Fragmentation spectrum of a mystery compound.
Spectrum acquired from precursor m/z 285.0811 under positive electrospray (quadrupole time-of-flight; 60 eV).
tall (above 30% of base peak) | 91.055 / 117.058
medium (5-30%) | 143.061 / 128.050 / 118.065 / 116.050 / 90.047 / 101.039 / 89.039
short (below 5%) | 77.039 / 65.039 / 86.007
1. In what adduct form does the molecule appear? [M+H]+
2. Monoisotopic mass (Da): 284.0732
3. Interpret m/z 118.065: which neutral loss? C6H5N3OS
4. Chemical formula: C14H12N4OS
5. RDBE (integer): 11
6. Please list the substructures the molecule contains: aniline nitrogen; benzene ring; pyrimidine
7. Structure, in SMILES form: Cc1cc(=O)n2nc(N3CCc4ccccc43)sc2n1
